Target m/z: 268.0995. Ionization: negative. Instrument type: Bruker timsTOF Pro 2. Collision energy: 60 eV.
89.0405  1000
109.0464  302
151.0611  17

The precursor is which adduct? [M-H]-
Formula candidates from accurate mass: C13H16FNO4 (+1.6 ppm), C7H20N5O2PS (-2.8 ppm), C11H16ClN5O (+9.1 ppm); 19 CHNOPSFCl formulas within 10 ppm
State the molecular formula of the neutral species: C13H16FNO4
Key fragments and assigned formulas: 109.0464 C7H6F-
Rings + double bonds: 6
Which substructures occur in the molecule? carboxylic acid; amide; methoxy; benzene ring; aryl fluoride
Molecular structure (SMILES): COCC(C)(NC(=O)c1cc(C)cc(F)c1)C(=O)O
